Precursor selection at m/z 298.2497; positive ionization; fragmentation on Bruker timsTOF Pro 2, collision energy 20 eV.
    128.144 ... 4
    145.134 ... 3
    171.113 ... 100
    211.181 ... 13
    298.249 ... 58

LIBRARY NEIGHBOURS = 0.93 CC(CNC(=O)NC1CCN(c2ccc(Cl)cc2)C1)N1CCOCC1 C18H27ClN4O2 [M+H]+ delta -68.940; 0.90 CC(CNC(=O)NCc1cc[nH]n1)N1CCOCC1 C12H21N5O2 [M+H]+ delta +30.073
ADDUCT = [M+H]+
NEUTRAL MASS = 297.2416
CANDIDATE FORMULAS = C16H31N3O2 (+2.7 ppm), C9H28FN9O (+7.9 ppm), C11H29F2N7 (-9.5 ppm)
FORMULA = C16H31N3O2
PRECURSOR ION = C16H32N3O2+
NAME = 3-(4-ethylcyclohexyl)-1-[3-(morpholin-4-yl)propyl]urea
SMILES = CCC1CCC(NC(=O)NCCCN2CCOCC2)CC1
